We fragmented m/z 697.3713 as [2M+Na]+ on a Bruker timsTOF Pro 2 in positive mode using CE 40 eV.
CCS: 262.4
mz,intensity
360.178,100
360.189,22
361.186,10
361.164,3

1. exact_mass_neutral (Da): 337.1903
2. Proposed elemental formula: C19H23N5O
